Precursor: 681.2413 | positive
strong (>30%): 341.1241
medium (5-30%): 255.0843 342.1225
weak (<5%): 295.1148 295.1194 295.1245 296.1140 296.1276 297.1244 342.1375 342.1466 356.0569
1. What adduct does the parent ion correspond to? [2M+H]+
2. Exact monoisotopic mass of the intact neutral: 340.1172
3. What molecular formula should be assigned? C17H16N4O4
4. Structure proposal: CC(C)(C(=O)O)n1cc(NC(=O)c2cc(O)nc3ccccc23)cn1
5. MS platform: Bruker timsTOF Pro 2
6. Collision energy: 40 eV
7. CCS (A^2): 235.2
